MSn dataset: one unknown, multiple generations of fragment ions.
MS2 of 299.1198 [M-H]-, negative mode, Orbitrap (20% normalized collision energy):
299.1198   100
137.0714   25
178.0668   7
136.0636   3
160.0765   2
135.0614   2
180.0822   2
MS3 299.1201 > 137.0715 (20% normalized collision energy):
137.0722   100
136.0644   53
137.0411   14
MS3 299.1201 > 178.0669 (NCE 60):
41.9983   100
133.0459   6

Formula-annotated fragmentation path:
C17H16FN2O2- -(C10H7FO)-> C7H9N2O-
C17H16FN2O2- -(C7H7NO)-> C10H9FNO-
Question: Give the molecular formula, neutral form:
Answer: C17H17FN2O2
Question: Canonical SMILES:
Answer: O=C(Nc1noc2c1CCCC2)C1CC1c1ccc(F)cc1
